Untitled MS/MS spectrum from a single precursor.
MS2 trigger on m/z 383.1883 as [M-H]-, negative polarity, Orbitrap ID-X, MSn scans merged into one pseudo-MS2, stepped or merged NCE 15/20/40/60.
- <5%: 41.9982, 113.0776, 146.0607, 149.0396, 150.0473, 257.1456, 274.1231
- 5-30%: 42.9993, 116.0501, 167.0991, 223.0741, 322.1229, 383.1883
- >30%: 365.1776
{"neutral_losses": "H2O (water) to 365.1776", "formula": "C19H25BN4O4", "groups": "amide, benzene ring", "name": "Bortezomib", "smiles": "CC(C)CC(NC(=O)C(Cc1ccccc1)NC(=O)c1cnccn1)B(O)O"}
